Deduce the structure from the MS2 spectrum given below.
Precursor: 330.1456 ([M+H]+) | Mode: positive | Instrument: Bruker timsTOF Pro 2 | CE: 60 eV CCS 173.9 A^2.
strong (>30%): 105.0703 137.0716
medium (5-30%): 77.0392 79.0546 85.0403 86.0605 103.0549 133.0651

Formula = C17H19N3O4
Smiles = Cc1nnc(C2COCCN2C(=O)C2Oc3ccccc3C2C)o1
